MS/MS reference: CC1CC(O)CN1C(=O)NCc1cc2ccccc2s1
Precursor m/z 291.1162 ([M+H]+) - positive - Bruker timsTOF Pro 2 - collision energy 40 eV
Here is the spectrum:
strong (>30%): 147.027 [C9H7S+]
medium (5-30%): 86.024 [C3H4NO2+] 128.072 [C6H10NO2+]
weak (<5%): 84.081 [C5H10N+] 103.055 110.061 [C6H8NO+]
